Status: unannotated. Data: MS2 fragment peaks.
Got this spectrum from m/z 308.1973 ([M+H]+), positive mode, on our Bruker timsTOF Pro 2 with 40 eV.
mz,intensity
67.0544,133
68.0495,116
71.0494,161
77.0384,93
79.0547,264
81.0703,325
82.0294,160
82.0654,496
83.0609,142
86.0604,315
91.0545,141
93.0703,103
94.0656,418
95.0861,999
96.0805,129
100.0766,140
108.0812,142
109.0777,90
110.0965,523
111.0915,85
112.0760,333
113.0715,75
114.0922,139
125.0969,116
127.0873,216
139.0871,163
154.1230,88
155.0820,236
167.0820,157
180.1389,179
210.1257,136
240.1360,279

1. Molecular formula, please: C16H25N3O3
2. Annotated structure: CCc1noc(COC2CN(C3CCOC4(CCC4)C3)C2)n1
